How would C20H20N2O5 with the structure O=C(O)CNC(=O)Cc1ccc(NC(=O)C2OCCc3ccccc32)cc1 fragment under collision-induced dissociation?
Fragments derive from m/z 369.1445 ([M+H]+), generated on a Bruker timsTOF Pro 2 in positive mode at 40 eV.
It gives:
- Major [above 30% of base peak]: 133.0651
- Moderate [5-30%]: 105.0702	220.1136	248.1071
- Minor [below 5%]: 77.0389	201.0663	233.0811
CCS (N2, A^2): 188.9
